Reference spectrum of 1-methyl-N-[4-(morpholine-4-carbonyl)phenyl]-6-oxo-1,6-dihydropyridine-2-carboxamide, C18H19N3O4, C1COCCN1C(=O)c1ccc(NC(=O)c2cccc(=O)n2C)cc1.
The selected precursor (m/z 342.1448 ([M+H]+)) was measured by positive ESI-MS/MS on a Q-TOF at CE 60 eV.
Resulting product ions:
**above 30% of base peak** 108.0448
**5-30%** 146.0249, 121.0294, 118.0292, 93.0341, 90.0344
**below 5%** 136.0395, 110.0603
